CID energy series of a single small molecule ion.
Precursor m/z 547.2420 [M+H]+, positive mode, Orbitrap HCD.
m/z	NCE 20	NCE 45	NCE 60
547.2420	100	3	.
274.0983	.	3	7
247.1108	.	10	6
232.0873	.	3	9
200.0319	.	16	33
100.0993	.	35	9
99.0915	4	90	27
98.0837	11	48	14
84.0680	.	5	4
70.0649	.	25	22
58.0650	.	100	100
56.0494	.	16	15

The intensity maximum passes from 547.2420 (C30H30F3N6O+) at low energy to 58.0650 (C3H8N+) at high energy.
Fragments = 200.0319 C9H5F3NO+, 100.0993 C5H12N2+, 99.0915 C5H11N2+, 98.0837 C5H10N2+, 70.0649 C4H8N+, 58.0650 C3H8N+, 56.0494 C3H6N+
Formula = C30H29F3N6O
Smiles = CCc1ccc(C(=O)Nc2cc(CN3CCN(C)CC3)cc(C(F)(F)F)c2)cc1C#Cc1cnc2ccnn2c1
